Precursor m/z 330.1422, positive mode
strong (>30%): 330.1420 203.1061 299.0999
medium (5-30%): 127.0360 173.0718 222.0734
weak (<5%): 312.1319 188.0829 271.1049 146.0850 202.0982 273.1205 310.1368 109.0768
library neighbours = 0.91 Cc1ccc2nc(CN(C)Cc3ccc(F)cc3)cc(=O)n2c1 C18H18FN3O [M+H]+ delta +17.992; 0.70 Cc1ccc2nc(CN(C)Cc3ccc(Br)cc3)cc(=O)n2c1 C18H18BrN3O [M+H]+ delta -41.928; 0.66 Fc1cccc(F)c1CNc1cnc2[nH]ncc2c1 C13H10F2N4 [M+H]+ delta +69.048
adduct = [M+H]+
candidate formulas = C14H29Cl2NOS (+0.7 ppm), C10H24N3O7P (-0.8 ppm), C18H17F2N3O (+2.9 ppm), C12H20ClN7O2 (-5.4 ppm); 45 CHNOPSFCl formulas within 10 ppm
formula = C18H17F2N3O
fragments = 312.1319 C18H16F2N3+; 299.0999 C17H13F2N2O+; 203.1061 C11H13N3O+; 173.0718 C10H9N2O+; 127.0360 C7H5F2+
smiles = c1c(C)ccc2nc(CN(C)Cc3ccc(F)c(F)c3)cc(=O)n12
instrument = Bruker timsTOF Pro 2
collision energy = 20 eV
ccs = 171.4
